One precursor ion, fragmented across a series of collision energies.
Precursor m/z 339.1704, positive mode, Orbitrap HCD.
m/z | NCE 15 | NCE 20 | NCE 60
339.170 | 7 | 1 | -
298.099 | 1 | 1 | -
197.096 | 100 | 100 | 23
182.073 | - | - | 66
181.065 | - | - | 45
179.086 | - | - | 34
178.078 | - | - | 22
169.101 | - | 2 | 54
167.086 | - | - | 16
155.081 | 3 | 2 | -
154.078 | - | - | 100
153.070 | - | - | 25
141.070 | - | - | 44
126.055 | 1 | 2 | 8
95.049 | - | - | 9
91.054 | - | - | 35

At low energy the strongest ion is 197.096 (C14H13O+), but at high energy 154.078 (C12H10+) outgrows it.
Precursor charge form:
[M+H]+
Suggest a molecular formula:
C20H22N2O3
SMILES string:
c1cc(C)ccc1Oc1ccccc1CNC(=O)C1CCNC(=O)C1
